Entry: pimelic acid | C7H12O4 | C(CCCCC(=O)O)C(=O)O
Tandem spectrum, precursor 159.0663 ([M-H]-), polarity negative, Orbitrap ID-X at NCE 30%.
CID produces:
44.998,4 <CHO2->
69.034,2 <C4H5O->
95.050,33 <C6H7O->
97.065,100 <C6H9O->
115.076,26 <C6H11O2->
159.066,5 <C7H11O4->
